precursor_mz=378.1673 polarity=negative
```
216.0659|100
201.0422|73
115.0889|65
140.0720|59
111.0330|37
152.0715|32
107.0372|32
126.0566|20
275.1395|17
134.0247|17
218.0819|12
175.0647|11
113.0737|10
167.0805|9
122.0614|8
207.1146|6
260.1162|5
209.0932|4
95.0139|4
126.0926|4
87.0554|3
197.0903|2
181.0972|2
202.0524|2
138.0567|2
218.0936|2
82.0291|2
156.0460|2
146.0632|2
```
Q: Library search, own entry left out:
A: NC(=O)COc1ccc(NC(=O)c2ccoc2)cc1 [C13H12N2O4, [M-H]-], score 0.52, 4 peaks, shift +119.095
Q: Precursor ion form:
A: [M+HCOO]-
Q: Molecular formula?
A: C17H23N3O4
Q: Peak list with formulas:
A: 275.1395 C15H19N2O3-, 216.0659 C12H10NO3-, 152.0715 C8H10NO2-, 140.0720 C7H10NO2-, 134.0247 C7H4NO2-, 126.0566 C6H8NO2-, 115.0889 C5H11N2O-, 111.0330 C5H5NO2-
Q: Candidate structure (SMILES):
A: CCN(CC(=O)NC)C(=O)C1CC(=O)N(c2ccc(OC)cc2)C1
Q: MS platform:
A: Bruker timsTOF Pro 2
Q: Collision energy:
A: 40 eV
Q: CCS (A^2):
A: 194.8
